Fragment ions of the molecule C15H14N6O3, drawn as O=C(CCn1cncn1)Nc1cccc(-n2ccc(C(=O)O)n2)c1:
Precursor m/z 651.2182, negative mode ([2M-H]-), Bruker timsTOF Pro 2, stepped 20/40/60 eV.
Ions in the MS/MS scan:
|peak_mz|Height|
|-----|-----|
|68.0243|3|
|170.0724|3|
|184.0519|2|
|212.0826|29|
|281.1153|54|
|325.1055|100|
